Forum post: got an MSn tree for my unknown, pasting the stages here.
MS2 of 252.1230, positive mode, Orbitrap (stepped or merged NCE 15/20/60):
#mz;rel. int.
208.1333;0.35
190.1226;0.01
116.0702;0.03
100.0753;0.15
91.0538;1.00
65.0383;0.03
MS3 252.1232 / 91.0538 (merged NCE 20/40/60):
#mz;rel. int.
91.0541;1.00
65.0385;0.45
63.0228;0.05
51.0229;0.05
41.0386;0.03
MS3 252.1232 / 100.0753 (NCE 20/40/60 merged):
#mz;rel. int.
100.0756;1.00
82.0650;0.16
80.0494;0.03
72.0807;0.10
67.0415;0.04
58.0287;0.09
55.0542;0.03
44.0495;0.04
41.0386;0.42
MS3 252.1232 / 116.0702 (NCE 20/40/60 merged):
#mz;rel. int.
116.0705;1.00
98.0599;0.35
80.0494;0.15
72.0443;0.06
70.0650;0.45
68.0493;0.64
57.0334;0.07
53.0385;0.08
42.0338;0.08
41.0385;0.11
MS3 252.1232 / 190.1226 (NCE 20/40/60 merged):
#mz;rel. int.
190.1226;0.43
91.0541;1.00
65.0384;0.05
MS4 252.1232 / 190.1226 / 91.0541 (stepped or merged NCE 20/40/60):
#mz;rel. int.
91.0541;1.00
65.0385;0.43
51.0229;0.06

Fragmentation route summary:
C13H18NO4+, minus C6H11NO4 gives C7H7+
C13H18NO4+, minus C8H8O3 gives C5H10NO+
C13H18NO4+, minus C8H8O2 gives C5H10NO2+
C13H18NO4+, minus CH2O3 gives C12H16NO+, minus C5H9NO gives C7H7+
Question: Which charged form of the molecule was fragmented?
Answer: [M+H]+
Question: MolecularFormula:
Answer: C13H17NO4
Question: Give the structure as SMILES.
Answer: c1ccccc1COC(=O)N1CC(O)CC1CO
